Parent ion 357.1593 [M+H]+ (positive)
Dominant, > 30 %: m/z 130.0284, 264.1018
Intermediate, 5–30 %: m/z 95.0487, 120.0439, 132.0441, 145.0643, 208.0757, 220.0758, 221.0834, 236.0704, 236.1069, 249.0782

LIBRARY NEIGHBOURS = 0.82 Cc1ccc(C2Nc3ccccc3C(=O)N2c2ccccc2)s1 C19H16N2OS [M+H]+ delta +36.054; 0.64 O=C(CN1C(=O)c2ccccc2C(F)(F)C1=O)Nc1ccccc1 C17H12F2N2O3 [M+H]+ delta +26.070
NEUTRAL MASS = 356.1525
FORMULA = C23H20N2O2
SMILES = CC1Cc2cc(C3Nc4ccccc4C(=O)N3c3ccccc3)ccc2O1
NAME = 2-(2-methyl-2,3-dihydro-1-benzofuran-5-yl)-3-phenyl-2,3-dihydro-4(1H)-quinazolinone
INSTRUMENT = Orbitrap ID-X
COLLISION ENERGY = NCE 60%
